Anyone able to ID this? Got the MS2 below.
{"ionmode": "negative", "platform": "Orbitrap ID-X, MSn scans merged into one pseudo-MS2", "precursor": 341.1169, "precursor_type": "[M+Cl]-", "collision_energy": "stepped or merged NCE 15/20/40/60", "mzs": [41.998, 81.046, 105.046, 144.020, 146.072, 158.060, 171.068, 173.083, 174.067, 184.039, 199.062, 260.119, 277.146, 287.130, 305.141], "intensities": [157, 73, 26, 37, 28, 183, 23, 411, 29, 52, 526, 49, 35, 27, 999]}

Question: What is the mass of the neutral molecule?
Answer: 306.1481
Question: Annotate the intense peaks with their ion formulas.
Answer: 305.141 C18H17N4O-; 199.062 C10H7N4O-; 173.083 C9H9N4-; 158.060 C8H6N4-; 41.998 CNO-
Question: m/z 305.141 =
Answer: C18H17N4O-
Question: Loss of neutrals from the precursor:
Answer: ClH (hydrogen chloride) to 305.141
Question: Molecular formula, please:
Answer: C18H18N4O
Question: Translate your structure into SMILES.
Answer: Cc1ccc(C)c(C(=O)Nc2ccc(-n3ccnc3C)nc2)c1
